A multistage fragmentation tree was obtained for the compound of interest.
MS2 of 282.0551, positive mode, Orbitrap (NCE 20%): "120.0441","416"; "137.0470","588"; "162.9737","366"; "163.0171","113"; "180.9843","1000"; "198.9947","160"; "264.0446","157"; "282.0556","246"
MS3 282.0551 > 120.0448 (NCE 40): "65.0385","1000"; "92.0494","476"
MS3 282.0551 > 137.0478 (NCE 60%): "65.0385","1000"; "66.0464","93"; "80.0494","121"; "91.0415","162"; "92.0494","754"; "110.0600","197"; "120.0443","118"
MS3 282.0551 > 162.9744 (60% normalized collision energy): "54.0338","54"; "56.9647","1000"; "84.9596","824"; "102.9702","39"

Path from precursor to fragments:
C11H12N3O4S+ -(C4H6N2O3S)-> C7H6NO+
C11H12N3O4S+ -(C4H5N2O2S)-> C7H7NO2+
ADDUCT: [M+H]+
FORMULA: C11H11N3O4S
SMILES: Cn1ccc(S(=O)(=O)Nc2cccc(C(=O)O)c2)n1
